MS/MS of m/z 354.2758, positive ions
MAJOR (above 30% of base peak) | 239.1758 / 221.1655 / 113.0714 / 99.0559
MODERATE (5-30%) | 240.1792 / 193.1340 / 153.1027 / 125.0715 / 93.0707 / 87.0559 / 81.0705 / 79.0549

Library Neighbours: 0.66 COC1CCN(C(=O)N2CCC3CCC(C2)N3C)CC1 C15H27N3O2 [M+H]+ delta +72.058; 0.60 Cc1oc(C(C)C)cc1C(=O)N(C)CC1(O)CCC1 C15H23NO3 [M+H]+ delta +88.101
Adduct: [M+H]+
Candidate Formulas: C16H36FN3O4 (-1.3 ppm), C19H35N3O3 (+1.9 ppm), C17H37F2N3S (+2.5 ppm); 14 CHNOPSFCl formulas within 10 ppm
Formula: C19H35N3O3
Precursor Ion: C19H36N3O3+
Fragments: 239.1758 C13H23N2O2+; 221.1655 C13H21N2O+; 125.0715 C6H9N2O+; 113.0714 C5H9N2O+; 99.0559 C4H7N2O+; 93.0707 C7H9+; 81.0705 C6H9+; 79.0549 C6H7+
Rdbe: 4
Smiles: CC1(C)COCCN1CCNC(=O)N1CCC(O)C(C2CCCC2)C1
Instrument: Bruker timsTOF Pro 2
Collision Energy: 60 eV
Ccs: 188.7
